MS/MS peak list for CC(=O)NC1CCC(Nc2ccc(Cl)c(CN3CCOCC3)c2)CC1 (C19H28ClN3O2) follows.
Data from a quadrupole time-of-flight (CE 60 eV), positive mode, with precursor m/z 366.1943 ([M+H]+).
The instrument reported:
77.039   0.09
79.055   0.17
81.058   0.04
96.081   1.00
125.016   0.05
130.066   0.06
131.073   0.07
140.027   0.10
143.073   0.14
144.081   0.18
156.081   0.05
157.089   0.06
164.027   0.05
170.097   0.10
177.035   0.09
178.042   0.43
184.112   0.11
204.058   0.05
205.065   0.06
220.089   0.07
Ion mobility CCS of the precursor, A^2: 181.8
